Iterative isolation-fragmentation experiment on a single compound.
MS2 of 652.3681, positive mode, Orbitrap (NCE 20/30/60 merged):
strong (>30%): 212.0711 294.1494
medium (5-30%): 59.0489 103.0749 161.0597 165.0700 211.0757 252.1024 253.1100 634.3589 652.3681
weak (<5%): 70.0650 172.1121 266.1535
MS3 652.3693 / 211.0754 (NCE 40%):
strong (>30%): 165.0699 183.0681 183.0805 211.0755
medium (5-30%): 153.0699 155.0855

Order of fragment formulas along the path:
C34H54NO11+, minus C20H43NO9 gives C14H11O2+
Question: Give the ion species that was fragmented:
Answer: [M+H]+
Question: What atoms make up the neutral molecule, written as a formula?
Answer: C34H53NO11
Question: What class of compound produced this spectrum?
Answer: Phenanthrenes and derivatives
Question: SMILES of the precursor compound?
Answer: c1cc(O)c2c3c1CC1N(CC=C)CCC34C(O2)C(OCCOCCOCCOCCOCCOCCOCCOC)CCC14O
Question: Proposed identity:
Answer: Naloxegol
